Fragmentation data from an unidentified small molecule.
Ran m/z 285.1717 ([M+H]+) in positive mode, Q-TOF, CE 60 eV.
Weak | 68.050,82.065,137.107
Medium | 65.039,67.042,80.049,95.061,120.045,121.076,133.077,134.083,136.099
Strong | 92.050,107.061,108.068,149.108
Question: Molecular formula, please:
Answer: C16H20N4O
Question: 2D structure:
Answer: Cc1ccc(C(=O)NCCc2cn3c(n2)CCCC3)cn1
